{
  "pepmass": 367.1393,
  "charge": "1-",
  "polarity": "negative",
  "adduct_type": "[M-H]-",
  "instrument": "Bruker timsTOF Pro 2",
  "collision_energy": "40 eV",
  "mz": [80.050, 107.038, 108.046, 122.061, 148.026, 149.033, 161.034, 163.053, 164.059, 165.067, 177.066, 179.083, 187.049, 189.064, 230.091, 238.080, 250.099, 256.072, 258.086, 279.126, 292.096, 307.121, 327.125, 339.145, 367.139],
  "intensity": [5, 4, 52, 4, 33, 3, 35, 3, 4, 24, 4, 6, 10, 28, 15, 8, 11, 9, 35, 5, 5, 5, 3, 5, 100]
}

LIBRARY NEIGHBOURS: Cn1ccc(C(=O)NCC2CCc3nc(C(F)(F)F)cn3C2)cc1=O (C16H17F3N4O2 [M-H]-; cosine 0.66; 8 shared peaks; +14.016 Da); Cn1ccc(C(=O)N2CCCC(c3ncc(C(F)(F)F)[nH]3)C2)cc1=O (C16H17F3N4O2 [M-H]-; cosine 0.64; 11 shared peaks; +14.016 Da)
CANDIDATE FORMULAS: C18H23F2N2O2P (+0.2 ppm), C13H25ClN4O6 (+0.9 ppm), C17H19F3N4O2 (+1.5 ppm), C14H26ClFN4O2S (+4.5 ppm), C16H27Cl2FN2O2 (+8.7 ppm); 88 CHNOPSFCl formulas within 10 ppm
FORMULA: C17H19F3N4O2
FRAGMENTS: 258.086 C11H11F3N3O-, 161.034 C6H4F3N2-, 108.046 C6H6NO-
SMILES: c1(O)cc(C(=O)N(C)CC2CCc3nc(C(F)(F)F)cn3C2)cc(C)n1
